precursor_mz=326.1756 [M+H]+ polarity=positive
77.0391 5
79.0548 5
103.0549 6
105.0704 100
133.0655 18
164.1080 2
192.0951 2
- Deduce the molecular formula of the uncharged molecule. C20H23NO3
- Determine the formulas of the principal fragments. 133.0655 C9H9O+, 105.0704 C8H9+, 103.0549 C8H7+, 79.0548 C6H7+, 77.0391 C6H5+
- Suggested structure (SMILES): Cc1ccc(CN(CCO)C(=O)C2OCCc3ccccc32)cc1
- MS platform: Bruker timsTOF Pro 2
- CE: 40 eV
- Collision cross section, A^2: 176.4
